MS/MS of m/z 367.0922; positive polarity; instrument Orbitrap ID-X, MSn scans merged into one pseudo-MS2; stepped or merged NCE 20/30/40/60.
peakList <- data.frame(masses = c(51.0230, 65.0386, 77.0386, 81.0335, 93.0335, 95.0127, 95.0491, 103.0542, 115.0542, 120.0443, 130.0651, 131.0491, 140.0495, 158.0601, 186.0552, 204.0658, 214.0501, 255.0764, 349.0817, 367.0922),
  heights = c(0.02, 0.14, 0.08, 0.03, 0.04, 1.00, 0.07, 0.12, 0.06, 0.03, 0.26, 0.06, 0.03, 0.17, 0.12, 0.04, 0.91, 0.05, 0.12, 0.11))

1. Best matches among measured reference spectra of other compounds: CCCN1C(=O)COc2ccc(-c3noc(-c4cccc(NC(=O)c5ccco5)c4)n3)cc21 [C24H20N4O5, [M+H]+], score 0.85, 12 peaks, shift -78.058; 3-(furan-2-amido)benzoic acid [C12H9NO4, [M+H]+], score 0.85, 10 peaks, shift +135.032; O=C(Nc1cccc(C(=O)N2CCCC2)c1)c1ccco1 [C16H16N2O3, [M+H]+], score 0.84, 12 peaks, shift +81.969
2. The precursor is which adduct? [M+H]+
3. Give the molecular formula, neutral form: C19H14N2O6
4. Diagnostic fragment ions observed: 77.0386 = phenyl
5. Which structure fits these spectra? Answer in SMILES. O=C(Nc1ccc(O)c(C(=O)O)c1)c1cccc(NC(=O)c2ccco2)c1
